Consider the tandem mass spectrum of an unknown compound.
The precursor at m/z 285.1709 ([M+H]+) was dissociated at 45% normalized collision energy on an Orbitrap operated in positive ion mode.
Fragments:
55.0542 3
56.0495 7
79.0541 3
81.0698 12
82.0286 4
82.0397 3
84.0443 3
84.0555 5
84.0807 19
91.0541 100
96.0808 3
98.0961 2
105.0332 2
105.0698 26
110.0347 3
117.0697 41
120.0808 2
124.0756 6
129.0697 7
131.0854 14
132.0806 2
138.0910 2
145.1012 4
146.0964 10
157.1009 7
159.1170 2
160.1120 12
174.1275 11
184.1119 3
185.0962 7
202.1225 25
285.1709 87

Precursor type [M+H]+; M(neutral) = 285.1709 - 1.0073 = 284.1636 Da.
The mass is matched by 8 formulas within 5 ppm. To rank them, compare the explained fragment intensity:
C16H20N4O -0.3 ppm, 100%
C13H21FN4O2 -4.3 ppm, 86%
C16H28S2 +1.3 ppm, 41%
C15H24O5 +4.4 ppm, 41%
C16H20N4O was retained as the molecular formula: -0.3 ppm, RDBE 9, best fragment agreement.
Explained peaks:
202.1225 C13H16NO+, loss of C3H5N3
174.1275 C12H16N+, loss of C4H5N3O
160.1120 C11H14N+, loss of C5H7N3O
131.0854 C10H11+, loss of C6H10N4O
117.0697 C9H9+, loss of C7H12N4O
105.0698 C8H9+, loss of C8H12N4O
91.0541 C7H7+, loss of C9H14N4O
84.0807 C5H10N+, loss of C11H11N3O; tetrahydropyridinium (piperidine type)
81.0698 C6H9+, loss of C10H12N4O
Structural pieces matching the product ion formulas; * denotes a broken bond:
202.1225 *C(=O)N1CCCC(C)(c2ccccc2)C1
174.1275 *N1CCCC(C)(c2ccccc2)C1
160.1120 *N1CCCC(*)(c2ccccc2)C1
105.0698 *C(*)(C)c1ccccc1
Pretty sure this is 3-methyl-1-(1-methyl-1H-1,2,3-triazole-5-carbonyl)-3-phenylpiperidine, C16H20N4O, SMILES Cn1nncc1C(=O)N1CCCC(C)(c2ccccc2)C1.
